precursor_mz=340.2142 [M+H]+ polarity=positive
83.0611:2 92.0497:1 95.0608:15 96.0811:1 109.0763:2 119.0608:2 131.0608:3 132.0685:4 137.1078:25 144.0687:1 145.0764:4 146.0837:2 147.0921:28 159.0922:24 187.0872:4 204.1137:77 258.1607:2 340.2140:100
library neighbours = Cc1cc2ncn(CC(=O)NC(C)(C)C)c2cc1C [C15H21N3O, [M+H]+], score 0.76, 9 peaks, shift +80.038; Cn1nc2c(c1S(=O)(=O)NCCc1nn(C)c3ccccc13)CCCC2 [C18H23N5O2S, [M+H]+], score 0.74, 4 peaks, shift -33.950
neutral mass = 339.2059
formula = C19H25N5O
fragments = 204.1137 C11H14N3O+; 159.0922 C10H11N2+; 147.0921 C9H11N2+; 137.1078 C8H13N2+; 95.0608 C5H7N2+
groups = amide, benzene ring, imidazole, pyrazole
smiles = CCc1nc2ccccc2n1CC(=O)NC(c1cnn(C)c1)C(C)C
name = 2-(2-ethyl-1H-1,3-benzodiazol-1-yl)-N-[2-methyl-1-(1-methyl-1H-pyrazol-4-yl)propyl]acetamide
instrument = Bruker timsTOF Pro 2
collision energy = 20/40/60 eV combined
ccs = 187.1
